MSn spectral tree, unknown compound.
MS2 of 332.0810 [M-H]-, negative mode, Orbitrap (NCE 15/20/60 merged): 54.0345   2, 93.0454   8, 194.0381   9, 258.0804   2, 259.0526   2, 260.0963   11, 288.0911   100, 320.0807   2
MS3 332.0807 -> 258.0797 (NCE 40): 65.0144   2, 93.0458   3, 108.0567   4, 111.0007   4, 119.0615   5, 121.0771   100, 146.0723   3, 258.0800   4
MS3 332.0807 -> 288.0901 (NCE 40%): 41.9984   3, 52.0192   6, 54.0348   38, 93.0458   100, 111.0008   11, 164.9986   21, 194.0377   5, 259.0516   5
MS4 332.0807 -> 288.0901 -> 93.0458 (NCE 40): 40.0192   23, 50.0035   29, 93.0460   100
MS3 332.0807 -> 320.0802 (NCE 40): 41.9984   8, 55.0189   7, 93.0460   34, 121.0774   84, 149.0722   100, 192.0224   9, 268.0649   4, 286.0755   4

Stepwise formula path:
C16H15ClN3O3- -(C2H2O3)-> C14H13ClN3-
C16H15ClN3O3- -(CO2)-> C15H15ClN3O- -(C10H10ClNO)-> C5H5N2-
C16H15ClN3O3- -(C)-> C15H15ClN3O3-
- Molecular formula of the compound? C16H16ClN3O3
- Annotation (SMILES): CCC(NC(=O)c1ccnc(C)n1)(C(=O)O)c1ccc(Cl)cc1
